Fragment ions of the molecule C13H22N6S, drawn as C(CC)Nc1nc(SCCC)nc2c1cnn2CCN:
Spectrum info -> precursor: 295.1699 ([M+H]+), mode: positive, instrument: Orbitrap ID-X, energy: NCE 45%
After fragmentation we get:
[44.0495,57]
[135.0665,58]
[151.0073,50]
[168.0339,58]
[177.0230,59]
[194.0494,278]
[210.0808,933]
[236.0965,395]
[252.1277,1000]
[253.1231,56]
[278.1436,173]
[295.1701,142]
